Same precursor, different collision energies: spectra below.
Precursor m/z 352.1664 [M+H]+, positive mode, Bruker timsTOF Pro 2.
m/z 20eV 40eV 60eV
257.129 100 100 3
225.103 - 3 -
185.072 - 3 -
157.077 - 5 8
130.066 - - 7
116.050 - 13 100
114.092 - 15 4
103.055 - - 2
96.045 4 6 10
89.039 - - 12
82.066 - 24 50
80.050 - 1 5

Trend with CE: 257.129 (C15H17N2O2+) dominant early, 116.050 (C8H6N+) dominant late.
{"formula": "C20H21N3O3", "smiles": "c1cncc(OCC2CC(OC)CN2C(=O)Cc2ccc(C#N)cc2)c1"}
